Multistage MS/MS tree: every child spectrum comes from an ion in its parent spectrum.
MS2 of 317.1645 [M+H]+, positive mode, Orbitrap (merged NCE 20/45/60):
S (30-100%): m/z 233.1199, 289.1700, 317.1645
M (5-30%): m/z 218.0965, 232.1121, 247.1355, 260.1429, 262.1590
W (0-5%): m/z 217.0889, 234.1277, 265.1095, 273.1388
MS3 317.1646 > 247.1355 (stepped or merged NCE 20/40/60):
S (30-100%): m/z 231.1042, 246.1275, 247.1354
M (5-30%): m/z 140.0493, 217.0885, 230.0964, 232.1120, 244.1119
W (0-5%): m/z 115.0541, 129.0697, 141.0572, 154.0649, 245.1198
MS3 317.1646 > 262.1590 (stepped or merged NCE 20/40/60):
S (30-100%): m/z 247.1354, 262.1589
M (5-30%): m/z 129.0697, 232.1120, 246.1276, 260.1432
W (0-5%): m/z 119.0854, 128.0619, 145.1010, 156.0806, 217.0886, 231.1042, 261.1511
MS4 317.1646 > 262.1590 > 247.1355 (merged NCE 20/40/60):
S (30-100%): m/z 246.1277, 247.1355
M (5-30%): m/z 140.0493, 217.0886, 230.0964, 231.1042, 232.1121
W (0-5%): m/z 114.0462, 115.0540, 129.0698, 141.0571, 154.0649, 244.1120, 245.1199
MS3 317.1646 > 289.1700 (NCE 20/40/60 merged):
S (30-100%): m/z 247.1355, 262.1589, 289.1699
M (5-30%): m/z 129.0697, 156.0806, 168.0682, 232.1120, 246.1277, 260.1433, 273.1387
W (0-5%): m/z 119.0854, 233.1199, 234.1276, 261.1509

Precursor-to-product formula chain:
C21H21N2O+ -(C2HNO)-> C19H20N+ -(CH3)-> C18H17N+
C21H21N2O+ -(CO)-> C20H21N2+
1. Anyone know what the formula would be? C21H20N2O
2. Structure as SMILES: Cc1ccc(-c2cc(C(=O)NC3CC3)c3ccccc3n2)c(C)c1
